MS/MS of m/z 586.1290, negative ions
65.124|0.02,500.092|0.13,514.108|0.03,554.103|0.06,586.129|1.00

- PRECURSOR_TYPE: [M-H]-
- Enter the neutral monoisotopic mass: 587.1379
- Formulas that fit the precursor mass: C31H30Cl2F2NO2P (+0.6 ppm), C23H22F5N7O4S (-1.9 ppm), C32H27Cl2N3O4 (-2.7 ppm), C20H38Cl2F2N3O4PS2 (-4.0 ppm); 375 CHNOPSFCl formulas within 5 ppm
- Give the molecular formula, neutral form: C32H27Cl2N3O4
- Which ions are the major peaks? 554.103 C31H22Cl2N3O3-, 500.092 C28H20Cl2N3O2-
- What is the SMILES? COc1ccc2cc(-c3cc(-c4cc(Cl)cc(Cl)c4)nn3C(C)c3ccc(C(=O)NCCC(=O)O)cc3)ccc2c1
- Instrument: Orbitrap ID-X
- Energy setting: NCE 20%
